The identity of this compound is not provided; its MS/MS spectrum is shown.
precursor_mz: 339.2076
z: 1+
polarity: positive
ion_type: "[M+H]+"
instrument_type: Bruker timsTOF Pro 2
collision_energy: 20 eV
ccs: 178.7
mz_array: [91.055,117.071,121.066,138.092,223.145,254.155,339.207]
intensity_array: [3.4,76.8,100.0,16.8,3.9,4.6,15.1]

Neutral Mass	338.1994
Precursor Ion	C21H27N2O2+
Fragments	138.092 C8H12NO+, 121.066 C8H9O+, 117.071 C9H9+
Diagnostic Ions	91.055 = benzyl/tropylium
Formula	C21H26N2O2
Rdbe	10
Groups	methoxy; urea; benzene ring
Smiles	CCCN(C(=O)NCc1ccccc1OC)C1CCc2ccccc21
